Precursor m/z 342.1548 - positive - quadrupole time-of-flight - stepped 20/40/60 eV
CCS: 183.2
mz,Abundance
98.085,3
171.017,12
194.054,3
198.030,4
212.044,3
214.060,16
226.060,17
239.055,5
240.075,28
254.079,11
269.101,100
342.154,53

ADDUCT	[M+H]+
FORMULA	C15H18F3N5O
SMILES	CCNC(=O)CN1CCN(c2nc(C(F)(F)F)ccc2C#N)CC1
